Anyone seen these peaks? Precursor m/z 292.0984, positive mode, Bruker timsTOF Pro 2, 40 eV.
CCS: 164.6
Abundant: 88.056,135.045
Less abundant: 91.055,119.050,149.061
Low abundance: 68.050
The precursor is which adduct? [M+H-NH3]+
What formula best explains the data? C15H17FN2O4
Which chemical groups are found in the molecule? amide; benzene ring; pyrrolidine
Please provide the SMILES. NC(=O)C1CC(F)CN1C(=O)CCc1cccc2c1OCO2
